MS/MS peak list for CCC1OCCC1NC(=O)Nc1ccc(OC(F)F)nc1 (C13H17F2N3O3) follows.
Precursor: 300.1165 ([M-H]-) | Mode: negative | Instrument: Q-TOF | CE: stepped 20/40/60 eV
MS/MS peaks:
[(300.1170,7)|(159.0378,100)|(139.0311,2)|(119.0248,8)|(111.0363,2)|(108.0333,24)|(91.0305,2)]
